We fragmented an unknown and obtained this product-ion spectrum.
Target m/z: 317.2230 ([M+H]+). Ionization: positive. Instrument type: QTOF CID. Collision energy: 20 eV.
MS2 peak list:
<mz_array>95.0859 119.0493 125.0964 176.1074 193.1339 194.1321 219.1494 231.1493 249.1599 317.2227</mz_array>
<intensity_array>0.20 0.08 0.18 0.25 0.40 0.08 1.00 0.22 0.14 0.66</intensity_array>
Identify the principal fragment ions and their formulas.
219.1494 C13H19N2O+, 193.1339 C11H17N2O+, 176.1074 C11H14NO+
Propose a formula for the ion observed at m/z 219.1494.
C13H19N2O+
Precursor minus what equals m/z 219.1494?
C6H10O
Formula:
C19H28N2O2
Number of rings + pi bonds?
7
Annotated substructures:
amide, secondary amine, benzene ring
Elucidated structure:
CCCNC(=O)c1cccc(CNC2CCOC3(CCC3)C2)c1
Title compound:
3-[({5-oxaspiro[3.5]nonan-8-yl}amino)methyl]-N-propylbenzamide
